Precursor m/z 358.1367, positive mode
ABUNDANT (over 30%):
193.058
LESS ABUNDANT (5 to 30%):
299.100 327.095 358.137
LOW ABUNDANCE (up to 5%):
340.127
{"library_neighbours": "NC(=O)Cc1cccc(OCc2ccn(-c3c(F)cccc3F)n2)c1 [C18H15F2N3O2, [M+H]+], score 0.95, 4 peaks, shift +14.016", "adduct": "[M+H]+", "formula": "C19H17F2N3O2", "fragments": "327.095 C18H13F2N2O2+, 299.100 C17H13F2N2O+, 193.058 C10H7F2N2+", "groups": "amide; benzene ring; pyrazole; aryl fluoride", "smiles": "CNC(=O)Cc1cccc(OCc2ccn(-c3ccc(F)cc3F)n2)c1", "name": "2-(3-{[1-(2,4-difluorophenyl)-1H-pyrazol-3-yl]methoxy}phenyl)-N-methylacetamide", "instrument": "Bruker timsTOF Pro 2", "collision_energy": "20 eV", "ccs": "171.7"}
